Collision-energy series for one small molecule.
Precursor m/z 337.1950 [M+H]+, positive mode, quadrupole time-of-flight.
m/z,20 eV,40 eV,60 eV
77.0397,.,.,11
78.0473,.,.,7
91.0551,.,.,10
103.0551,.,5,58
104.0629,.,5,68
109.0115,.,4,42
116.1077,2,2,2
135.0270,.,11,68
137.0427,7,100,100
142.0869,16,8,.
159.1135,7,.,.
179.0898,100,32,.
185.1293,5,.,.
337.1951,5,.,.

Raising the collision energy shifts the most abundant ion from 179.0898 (C11H15S+) to 137.0427 (C8H9S+).
Best-fit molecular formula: C18H28N2O2S
What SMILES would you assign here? CC(C)Sc1ccc(C(C)NC(=O)N2CCC(CO)CC2)cc1
